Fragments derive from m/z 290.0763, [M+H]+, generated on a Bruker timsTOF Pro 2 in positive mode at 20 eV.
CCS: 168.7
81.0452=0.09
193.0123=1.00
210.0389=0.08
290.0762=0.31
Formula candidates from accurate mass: C6H14ClF2N7S (+0.8 ppm), C14H12FN3OS (+1.8 ppm), C13H11N3O5 (-2.9 ppm), C14H9F2N3O2 (+9.5 ppm); 45 CHNOPSFCl formulas within 10 ppm
Candidate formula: C14H12FN3OS
Identified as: 4-fluoro-N-[(1H-imidazol-2-yl)methyl]-3-methyl-1-benzothiophene-2-carboxamide
Putative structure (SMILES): Cc1c(C(=O)NCc2ncc[nH]2)sc2cccc(F)c12
